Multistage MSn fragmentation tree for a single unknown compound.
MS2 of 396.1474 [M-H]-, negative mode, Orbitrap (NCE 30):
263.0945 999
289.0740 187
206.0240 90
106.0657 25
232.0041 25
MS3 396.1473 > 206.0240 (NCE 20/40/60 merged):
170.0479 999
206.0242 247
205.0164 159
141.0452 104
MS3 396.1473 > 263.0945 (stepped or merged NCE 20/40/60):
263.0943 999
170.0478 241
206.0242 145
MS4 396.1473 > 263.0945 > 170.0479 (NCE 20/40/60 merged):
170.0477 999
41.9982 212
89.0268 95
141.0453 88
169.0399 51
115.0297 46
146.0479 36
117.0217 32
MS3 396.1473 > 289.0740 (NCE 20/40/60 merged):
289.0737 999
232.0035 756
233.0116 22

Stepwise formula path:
C22H23ClN3O2- -(C8H7NO)-> C14H16ClN2O- -(C4H10Cl)-> C10H6N2O-
C22H23ClN3O2- -(C7H9N)-> C15H14ClN2O2-
So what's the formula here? C22H24ClN3O2. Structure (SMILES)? C(C)(C)Cn1c(=O)c(CCC(=O)Nc2cccc(C)c2)nc2cc(Cl)ccc21.
